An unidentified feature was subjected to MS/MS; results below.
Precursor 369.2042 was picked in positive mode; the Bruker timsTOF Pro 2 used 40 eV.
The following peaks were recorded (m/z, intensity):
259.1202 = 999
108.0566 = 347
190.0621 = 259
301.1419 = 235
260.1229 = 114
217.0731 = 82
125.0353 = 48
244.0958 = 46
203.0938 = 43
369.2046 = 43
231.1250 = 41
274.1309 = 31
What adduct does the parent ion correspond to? [M+H]+
Formula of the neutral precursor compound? C19H24N6O2
Please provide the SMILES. CC(C)c1nnc2ccc(NC(=O)CCc3nc(C4CCCC4)no3)cn12
